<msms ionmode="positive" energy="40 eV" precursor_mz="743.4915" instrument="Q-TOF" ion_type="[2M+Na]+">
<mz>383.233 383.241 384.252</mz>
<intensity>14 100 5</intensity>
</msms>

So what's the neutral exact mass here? 360.2525
Molecular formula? C20H32N4O2
